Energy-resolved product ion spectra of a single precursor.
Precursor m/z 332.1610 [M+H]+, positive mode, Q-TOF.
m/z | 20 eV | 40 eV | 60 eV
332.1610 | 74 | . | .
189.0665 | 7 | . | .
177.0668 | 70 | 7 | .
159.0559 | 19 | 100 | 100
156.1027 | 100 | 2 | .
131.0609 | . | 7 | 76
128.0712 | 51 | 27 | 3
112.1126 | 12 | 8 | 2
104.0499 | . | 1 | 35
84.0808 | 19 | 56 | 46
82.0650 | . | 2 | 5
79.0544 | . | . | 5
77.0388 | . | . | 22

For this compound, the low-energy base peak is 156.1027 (C8H14NO2+) and the high-energy base peak is 159.0559 (C9H7N2O+).
1. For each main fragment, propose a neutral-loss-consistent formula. 177.0668 C9H9N2O2+; 159.0559 C9H7N2O+; 156.1027 C8H14NO2+; 131.0609 C8H7N2+; 128.0712 C6H10NO2+; 112.1126 C7H14N+; 104.0499 C7H6N+; 84.0808 C5H10N+
2. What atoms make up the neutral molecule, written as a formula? C17H21N3O4
3. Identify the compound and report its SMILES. CCOC(=O)N1CCC(OC(=O)c2cn3ccc(C)cc3n2)CC1
